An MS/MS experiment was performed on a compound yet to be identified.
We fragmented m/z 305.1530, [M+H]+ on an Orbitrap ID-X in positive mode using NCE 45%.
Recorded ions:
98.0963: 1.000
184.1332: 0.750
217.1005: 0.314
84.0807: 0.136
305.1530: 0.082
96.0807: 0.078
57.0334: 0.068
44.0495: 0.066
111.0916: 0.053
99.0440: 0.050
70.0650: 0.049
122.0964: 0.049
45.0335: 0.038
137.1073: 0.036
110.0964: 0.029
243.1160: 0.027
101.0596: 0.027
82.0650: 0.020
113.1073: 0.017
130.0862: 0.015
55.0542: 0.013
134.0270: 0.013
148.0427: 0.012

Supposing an [M+H]+ ion, M works out to 305.1530 - 1.0073 = 304.1457 Da.
13 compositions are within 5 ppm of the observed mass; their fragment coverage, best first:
C13H24N2O4S +0.1 ppm, 100%
C11H18F2N6O2 -0.7 ppm, 100%
C12H22FN4O2P -2.4 ppm, 87%
The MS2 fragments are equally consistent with C13H24N2O4S and with C11H18F2N6O2; C13H24N2O4S is the formula (+0.1 ppm, RDBE 3).
Interpretation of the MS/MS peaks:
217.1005 C9H17N2O2S+, loss of C4H8O2
184.1332 C10H18NO2+, loss of C3H7NO2S
98.0963 C6H12N+, loss of C7H13NO4S
96.0807 C6H10N+, loss of C7H15NO4S
84.0807 C5H10N+, loss of C8H15NO4S; tetrahydropyridinium (piperidine type)
Substructures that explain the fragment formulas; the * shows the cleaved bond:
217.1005 *CN1CCCC(NS(=O)(=O)C2CC2)C1
184.1332 *C1CCCN(CC2COCCO2)C1
98.0963 *CN1CCCC(*)C1
96.0807 *CN1CCCC(*)C1
Verdict: C1(CN2CCCC(NS(=O)(=O)C3CC3)C2)COCCO1 (formula C13H24N2O4S).
